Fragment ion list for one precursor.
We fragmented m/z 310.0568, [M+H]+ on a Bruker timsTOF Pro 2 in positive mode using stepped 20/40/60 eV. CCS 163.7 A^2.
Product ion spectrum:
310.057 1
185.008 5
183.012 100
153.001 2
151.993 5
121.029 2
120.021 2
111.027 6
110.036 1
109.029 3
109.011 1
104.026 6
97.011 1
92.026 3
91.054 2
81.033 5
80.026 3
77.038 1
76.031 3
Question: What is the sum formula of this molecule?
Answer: C14H15NO3S2
Question: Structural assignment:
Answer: CS(=O)(=O)c1ccccc1C(=O)NCCc1cccs1
Question: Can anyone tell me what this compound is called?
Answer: 2-methanesulfonyl-N-[2-(thiophen-2-yl)ethyl]benzamide
